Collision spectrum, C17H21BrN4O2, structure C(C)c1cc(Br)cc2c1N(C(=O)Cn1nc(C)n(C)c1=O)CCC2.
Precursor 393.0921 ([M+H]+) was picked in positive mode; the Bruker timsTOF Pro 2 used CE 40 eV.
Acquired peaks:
126.067:100[C5H8N3O+] 69.046:8 252.039:5[C12H15BrN+] 239.031:3[C11H14BrN+] 240.038:3[C11H15BrN+]
